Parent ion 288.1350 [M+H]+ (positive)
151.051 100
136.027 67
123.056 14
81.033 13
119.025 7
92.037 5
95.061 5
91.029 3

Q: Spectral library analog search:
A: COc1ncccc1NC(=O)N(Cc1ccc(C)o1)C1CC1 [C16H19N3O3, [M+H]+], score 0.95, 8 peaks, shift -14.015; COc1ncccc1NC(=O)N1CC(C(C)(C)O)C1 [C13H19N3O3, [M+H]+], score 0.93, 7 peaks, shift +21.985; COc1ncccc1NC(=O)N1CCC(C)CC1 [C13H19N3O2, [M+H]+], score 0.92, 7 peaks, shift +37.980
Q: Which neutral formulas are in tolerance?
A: C12H18FN3O4 (-1.4 ppm), C15H17N3O3 (+2.5 ppm), C12H21N3O3S (-9.2 ppm); 27 CHNOPSFCl formulas within 10 ppm
Q: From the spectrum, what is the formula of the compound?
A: C15H17N3O3
Q: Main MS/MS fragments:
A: 151.051 C7H7N2O2+, 136.027 C6H4N2O2+, 123.056 C6H7N2O+, 119.025 C6H3N2O+, 95.061 C5H7N2+, 92.037 C5H4N2+, 91.029 C5H3N2+, 81.033 C5H5O+
Q: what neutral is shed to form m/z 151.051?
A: C8H11NO
Q: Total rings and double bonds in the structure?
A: 9
Q: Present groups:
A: methoxy, urea, pyridine, furan
Q: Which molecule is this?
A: 3-cyclopropyl-3-[(furan-2-yl)methyl]-1-(2-methoxypyridin-3-yl)urea
Q: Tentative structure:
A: COc1ncccc1NC(=O)N(Cc1ccco1)C1CC1
Q: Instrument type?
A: Bruker timsTOF Pro 2
Q: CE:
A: 40 eV
Q: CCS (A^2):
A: 169.1
